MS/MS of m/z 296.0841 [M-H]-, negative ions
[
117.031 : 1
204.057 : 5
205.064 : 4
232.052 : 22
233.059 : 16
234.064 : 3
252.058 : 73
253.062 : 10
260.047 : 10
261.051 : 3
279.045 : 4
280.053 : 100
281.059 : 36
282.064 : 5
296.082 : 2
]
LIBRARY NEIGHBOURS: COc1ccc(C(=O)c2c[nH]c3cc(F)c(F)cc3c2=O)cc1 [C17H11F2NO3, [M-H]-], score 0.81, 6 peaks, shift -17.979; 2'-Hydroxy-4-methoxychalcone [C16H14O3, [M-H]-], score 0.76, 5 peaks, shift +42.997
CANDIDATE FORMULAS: C10H20ClN3O3S (0.0 ppm), C16H12FN3O2 (+0.1 ppm), C12H18ClF2NO3 (-9.9 ppm); 37 CHNOPSFCl formulas within 10 ppm
FORMULA: C16H12FN3O2
FRAGMENTS: 280.053 C15H7FN3O2-; 260.047 C15H6N3O2-; 252.058 C14H7FN3O-; 232.052 C14H6N3O-
RDBE: 12
GROUPS: methoxy, benzene ring, pyridine, pyrimidine, aryl fluoride
SMILES: c1cc2c(=O)[nH]c(C=Cc3ccc(F)c(OC)c3)nc2cn1
INSTRUMENT: Bruker timsTOF Pro 2
COLLISION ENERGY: 40 eV
CCS: 173.5
